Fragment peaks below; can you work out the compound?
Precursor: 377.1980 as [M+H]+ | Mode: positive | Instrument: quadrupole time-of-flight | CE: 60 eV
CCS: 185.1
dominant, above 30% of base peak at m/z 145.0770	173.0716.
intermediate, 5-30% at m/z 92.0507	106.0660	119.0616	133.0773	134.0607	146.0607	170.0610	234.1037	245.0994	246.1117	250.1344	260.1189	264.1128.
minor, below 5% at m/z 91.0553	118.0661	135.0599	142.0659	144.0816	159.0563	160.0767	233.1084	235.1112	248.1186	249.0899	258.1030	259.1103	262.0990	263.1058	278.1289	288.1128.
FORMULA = C22H24N4O2
GROUPS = amide; aniline nitrogen; benzene ring; pyridine; pyrrolidine; pyrimidine
SMILES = Cc1cccc(NCc2cc(=O)n3cccc(C)c3n2)c1C(=O)N1CCCC1
